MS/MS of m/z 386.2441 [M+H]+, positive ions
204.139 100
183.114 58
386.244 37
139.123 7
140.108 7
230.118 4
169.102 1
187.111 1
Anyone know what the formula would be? C22H31N3O3. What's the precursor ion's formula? C22H32N3O3+. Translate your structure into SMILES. C1CC(NC(=O)N2CC(c3ccccc3)C3COCCC32)CCC1C(=O)NC. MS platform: Bruker timsTOF Pro 2. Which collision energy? 20 eV. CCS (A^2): 202.9.
